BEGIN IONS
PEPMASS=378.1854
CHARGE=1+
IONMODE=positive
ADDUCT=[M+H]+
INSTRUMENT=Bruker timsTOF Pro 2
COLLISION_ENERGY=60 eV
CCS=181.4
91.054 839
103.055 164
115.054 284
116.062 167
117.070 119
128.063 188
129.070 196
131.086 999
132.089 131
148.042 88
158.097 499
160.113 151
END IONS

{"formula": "C19H27N3O3S", "smiles": "CCS(=O)(=O)N1CCC(c2ccccc2)(c2nc(C(C)(C)C)no2)CC1"}
